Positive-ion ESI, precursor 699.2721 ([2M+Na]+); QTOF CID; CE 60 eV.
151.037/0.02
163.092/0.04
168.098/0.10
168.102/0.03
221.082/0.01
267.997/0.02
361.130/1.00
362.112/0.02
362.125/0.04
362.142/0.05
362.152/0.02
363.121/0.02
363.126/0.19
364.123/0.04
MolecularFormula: C17H23ClN2O3
Compound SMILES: O=C(NC1CC1c1cccc(Cl)c1)N1CCCC(OCCO)C1
Name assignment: N-[2-(3-chlorophenyl)cyclopropyl]-3-(2-hydroxyethoxy)piperidine-1-carboxamide
